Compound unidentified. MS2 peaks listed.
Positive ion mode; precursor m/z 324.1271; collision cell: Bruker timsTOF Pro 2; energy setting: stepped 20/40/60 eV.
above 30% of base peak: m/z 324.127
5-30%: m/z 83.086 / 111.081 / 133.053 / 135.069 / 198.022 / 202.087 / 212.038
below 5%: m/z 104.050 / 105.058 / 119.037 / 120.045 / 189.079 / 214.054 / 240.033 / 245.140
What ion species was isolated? [M+H]+. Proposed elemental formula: C16H21NO4S. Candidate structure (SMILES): CS(=O)(=O)c1ccc2c(c1)N(C(=O)C(C)CC(=C)C)CCO2.
